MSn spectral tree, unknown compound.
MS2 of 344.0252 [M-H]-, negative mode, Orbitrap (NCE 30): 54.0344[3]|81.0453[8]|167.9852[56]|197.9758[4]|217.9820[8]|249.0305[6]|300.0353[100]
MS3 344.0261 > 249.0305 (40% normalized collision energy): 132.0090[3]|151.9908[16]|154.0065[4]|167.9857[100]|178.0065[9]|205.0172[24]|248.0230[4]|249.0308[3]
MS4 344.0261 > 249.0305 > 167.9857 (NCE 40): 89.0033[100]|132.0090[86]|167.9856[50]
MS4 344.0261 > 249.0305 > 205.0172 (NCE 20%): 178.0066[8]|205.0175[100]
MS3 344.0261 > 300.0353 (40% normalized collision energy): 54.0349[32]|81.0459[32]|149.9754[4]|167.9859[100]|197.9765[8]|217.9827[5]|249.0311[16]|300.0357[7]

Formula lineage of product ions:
C13H9ClF2N3O4- -(CO2)-> C12H9ClF2N3O2-
Formula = C13H10ClF2N3O4
Smiles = c1cc(OC(F)F)c(Cl)cc1NC(=O)c1c(C(=O)O)cnn1C
